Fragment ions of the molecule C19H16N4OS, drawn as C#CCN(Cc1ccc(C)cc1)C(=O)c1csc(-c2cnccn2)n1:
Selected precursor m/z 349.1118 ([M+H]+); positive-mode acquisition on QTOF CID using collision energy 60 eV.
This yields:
low: 123.002
mid: 79.055 [C6H7+] 77.039 [C6H5+] 103.055 [C8H7+] 128.063 [C10H8+] 190.008 [C8H4N3OS+] 162.013 [C7H4N3S+]
high: 105.071 [C8H9+]
CCS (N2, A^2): 187.4
